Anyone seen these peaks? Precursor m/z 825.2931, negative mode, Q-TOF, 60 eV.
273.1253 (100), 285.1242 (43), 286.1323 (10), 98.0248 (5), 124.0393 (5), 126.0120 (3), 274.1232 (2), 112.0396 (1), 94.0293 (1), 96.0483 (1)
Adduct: [2M-H]-
Formula: C22H24ClN3O3
Fragments: 285.1242 C16H17N2O3-, 98.0248 C4H4NO2-
Groups: amide, lactam, benzene ring, aryl chloride
Smiles: Cc1cc(C)c(NC(=O)CNC(=O)C2CC(=O)N(c3ccccc3Cl)C2)c(C)c1
